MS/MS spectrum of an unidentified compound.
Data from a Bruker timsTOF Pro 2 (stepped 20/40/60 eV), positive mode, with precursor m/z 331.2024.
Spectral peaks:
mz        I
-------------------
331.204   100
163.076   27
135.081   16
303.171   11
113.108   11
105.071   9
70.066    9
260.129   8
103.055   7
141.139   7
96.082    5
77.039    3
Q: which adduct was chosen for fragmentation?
[M+H]+
Which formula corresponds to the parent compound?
C19H26N2O3
Can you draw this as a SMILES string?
COc1ccc2c(c1)CC(C(=O)N1CCC(N3CCCC3)C1)CO2
